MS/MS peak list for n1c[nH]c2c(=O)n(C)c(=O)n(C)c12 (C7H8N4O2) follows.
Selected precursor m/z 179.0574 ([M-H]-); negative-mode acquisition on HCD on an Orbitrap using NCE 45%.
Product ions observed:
MZ, abundance, annotation
179.0573, 25, C7H7N4O2-
164.0339, 100, C6H4N4O2-
135.0311, 11, C5H3N4O-
135.0073, 20, C5HN3O2-
122.0358, 78, 
94.0407, 27, 
79.0172, 15, 
65.9982, 9, 
44.9978, 20, 
